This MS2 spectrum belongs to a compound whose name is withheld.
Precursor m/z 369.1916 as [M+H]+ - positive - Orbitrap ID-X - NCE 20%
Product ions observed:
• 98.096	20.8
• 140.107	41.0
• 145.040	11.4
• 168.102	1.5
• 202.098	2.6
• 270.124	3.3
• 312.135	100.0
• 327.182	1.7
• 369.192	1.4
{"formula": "C20H24N4O3", "smiles": "CC(=O)NC(c1nc(-c2ccc(C(=O)NC3CC3)cc2)no1)C1CCCC1"}
